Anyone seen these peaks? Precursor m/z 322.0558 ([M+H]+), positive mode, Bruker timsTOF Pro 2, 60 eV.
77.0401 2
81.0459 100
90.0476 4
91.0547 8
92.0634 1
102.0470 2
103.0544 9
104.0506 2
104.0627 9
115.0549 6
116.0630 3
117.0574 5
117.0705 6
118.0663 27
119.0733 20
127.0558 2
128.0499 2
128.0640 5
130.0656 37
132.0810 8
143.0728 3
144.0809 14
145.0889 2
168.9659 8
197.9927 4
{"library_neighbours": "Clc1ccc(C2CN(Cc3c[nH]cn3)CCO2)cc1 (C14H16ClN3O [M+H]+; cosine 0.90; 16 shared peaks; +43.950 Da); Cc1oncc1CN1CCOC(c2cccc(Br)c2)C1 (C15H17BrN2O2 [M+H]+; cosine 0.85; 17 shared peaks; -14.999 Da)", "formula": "C14H16BrN3O", "groups": "tertiary amine; benzene ring; morpholine; imidazole; aryl bromide", "smiles": "Brc1ccccc1C1CN(Cc2c[nH]cn2)CCO1"}
